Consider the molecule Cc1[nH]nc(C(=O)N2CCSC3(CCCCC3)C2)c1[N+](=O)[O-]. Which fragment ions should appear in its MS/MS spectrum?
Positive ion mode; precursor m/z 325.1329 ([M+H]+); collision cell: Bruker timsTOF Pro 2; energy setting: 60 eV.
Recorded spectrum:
mz,intensity
65.0391,8
67.0547,66
77.0389,24
79.0556,4
80.0621,5
91.0542,25
93.0703,35
95.0857,100
110.0352,8
153.0406,3
154.0250,49
